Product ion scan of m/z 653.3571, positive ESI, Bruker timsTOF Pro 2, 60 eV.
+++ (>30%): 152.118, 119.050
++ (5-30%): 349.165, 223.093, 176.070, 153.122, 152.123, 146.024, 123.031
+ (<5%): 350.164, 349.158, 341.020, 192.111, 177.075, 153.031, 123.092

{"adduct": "[2M+H]+", "formula": "C18H22N4O2", "fragments": "176.070 C10H10NO2+; 152.118 C8H14N3+; 119.050 C8H7O+", "smiles": "Cc1ccccc1C(=O)NCC(=O)N1CCCC(c2ccn[nH]2)C1", "name": "2-methyl-N-{2-oxo-2-[3-(1H-pyrazol-5-yl)piperidin-1-yl]ethyl}benzamide"}
